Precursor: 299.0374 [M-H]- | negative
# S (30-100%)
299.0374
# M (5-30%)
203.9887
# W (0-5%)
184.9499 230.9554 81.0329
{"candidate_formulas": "C11H13ClN4O2S (-0.3 ppm), C8H16N2O6S2 (-1.0 ppm), C19H9ClN2 (-2.5 ppm), C7H11F2N4O5P (+3.9 ppm), C12H5F5N4 (+4.1 ppm); 36 CHNOPSFCl formulas within 5 ppm", "formula": "C11H13ClN4O2S", "precursor_ion": "C11H12ClN4O2S-", "smiles": "Cc1ccc(Cl)cc1S(=O)(=O)NCCc1ncn[nH]1", "instrument": "Orbitrap ID-X", "collision_energy": "20% (normalized)"}
